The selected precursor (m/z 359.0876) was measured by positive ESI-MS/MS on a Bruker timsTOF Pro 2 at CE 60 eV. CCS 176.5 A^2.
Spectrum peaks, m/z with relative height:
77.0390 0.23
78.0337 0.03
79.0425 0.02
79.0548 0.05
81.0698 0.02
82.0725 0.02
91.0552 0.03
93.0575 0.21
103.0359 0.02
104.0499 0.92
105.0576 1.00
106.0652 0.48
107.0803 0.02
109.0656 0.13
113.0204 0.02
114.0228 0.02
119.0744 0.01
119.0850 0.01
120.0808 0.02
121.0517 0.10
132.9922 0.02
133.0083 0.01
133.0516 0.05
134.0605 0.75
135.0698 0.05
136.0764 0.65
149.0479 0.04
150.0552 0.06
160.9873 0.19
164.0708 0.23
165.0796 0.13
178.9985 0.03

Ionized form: [M+NH4]+
What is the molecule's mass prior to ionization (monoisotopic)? 341.0533
Best-matching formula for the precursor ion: C15H17F2N2O4S+
Assign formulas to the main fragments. 164.0708 C9H10NO2+; 150.0552 C8H8NO2+; 134.0605 C8H8NO+; 106.0652 C7H8N+; 105.0576 C7H7N+; 104.0499 C7H6N+; 77.0390 C6H5+
Are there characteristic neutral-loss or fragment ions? 77.0390 = phenyl
What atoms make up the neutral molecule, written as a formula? C15H13F2NO4S
Groups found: ester, methoxy, aniline nitrogen, sulfonamide, benzene ring, aryl fluoride
Deduced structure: COC(=O)c1ccc(C)c(NS(=O)(=O)c2ccc(F)cc2F)c1
